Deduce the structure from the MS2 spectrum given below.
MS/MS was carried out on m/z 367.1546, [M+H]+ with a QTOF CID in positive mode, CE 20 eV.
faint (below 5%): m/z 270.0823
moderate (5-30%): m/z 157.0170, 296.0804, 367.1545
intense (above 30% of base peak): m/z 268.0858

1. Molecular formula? C17H23ClN4O3
2. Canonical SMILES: Cc1c(Cl)c(C(=O)N2C(C(=O)N3CCCC3)CC3OCCC32)nn1C
